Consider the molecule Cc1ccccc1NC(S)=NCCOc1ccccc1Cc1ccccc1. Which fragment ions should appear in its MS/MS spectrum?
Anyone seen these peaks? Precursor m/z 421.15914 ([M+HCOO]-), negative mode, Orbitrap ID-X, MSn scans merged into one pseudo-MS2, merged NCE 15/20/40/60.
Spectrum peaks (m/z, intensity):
abundant, over 30%: m/z 183.08122
less abundant, 5 to 30%: m/z 131.06146, 182.07361
low abundance, up to 5%: m/z 106.04247, 155.08658, 375.15251
